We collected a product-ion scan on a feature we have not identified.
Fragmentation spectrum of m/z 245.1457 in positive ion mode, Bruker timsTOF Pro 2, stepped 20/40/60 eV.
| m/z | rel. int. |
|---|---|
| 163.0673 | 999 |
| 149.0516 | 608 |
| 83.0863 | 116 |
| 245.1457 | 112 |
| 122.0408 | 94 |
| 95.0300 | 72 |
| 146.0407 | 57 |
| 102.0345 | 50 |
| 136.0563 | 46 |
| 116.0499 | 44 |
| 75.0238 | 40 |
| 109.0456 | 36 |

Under [M+H-H2O]+, neutral M equals 245.1457 + 17.0033 = 262.1490 Da.
10 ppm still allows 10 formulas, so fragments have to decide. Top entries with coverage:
C12H20F2N2O2 -1.1 ppm, 10%
C13H24FO2P -3.1 ppm, 10%
C15H19FN2O +3.2 ppm, 98%
Chosen: C15H19FN2O. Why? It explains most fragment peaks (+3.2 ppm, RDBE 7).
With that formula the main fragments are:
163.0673 C9H8FN2+, loss of C6H10
149.0516 C8H6FN2+, loss of C7H12
122.0408 C7H5FN+, loss of C8H13N
95.0300 C6H4F+, loss of C9H14N2
83.0863 C6H11+, loss of C9H7FN2
Matched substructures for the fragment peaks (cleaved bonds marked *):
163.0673 *C(*)CNc1cccc(F)c1C#N
149.0516 *CNc1cccc(F)c1C#N
122.0408 *c1cccc(F)c1C#N
95.0300 *c1cccc(F)c1*
We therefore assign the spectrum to C1CCCCC1C(O)CNc1cccc(F)c1C#N, a compound of formula C15H19FN2O.
